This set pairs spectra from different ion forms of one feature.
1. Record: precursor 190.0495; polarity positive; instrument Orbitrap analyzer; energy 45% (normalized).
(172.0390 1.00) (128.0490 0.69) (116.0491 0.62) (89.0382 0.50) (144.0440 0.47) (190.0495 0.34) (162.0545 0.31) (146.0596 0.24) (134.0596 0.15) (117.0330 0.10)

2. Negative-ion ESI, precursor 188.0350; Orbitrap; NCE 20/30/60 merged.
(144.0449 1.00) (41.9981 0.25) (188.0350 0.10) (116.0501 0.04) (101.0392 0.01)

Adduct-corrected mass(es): 189.0422 from 190.0495 as [M+H]+; 189.0423 from 188.0350 as [M-H]-.
Formula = C10H7NO3
Fragments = from the [M-H]- precursor, 144.0449 C9H6NO-; 116.0501 C8H6N-; 41.9981 CNO-
Class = Organoheterocyclic compounds > Isoquinolines and derivatives
Smiles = O=C(O)c1c[nH]c(=O)c2ccccc12
